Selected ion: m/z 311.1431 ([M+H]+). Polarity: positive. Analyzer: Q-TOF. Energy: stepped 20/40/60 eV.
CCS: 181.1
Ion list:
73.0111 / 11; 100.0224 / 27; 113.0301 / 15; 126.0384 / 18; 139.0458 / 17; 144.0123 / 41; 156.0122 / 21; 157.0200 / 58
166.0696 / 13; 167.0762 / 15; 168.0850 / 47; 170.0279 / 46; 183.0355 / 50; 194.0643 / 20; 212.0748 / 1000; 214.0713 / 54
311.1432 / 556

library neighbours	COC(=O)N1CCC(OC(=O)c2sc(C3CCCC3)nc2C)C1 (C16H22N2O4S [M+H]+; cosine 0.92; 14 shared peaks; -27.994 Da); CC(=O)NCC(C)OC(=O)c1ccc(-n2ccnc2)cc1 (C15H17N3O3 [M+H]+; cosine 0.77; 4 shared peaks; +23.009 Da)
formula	C15H22N2O3S
precursor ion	C15H23N2O3S+
fragments	212.0748 C10H14NO2S+, 183.0355 C8H9NO2S+, 170.0279 C7H8NO2S+, 168.0850 C9H14NS+, 157.0200 C6H7NO2S+
groups	ester, amide, thiazole
name	[(propan-2-yl)carbamoyl]methyl 2-cyclopentyl-4-methyl-1,3-thiazole-5-carboxylate
smiles	Cc1nc(C2CCCC2)sc1C(=O)OCC(=O)NC(C)C
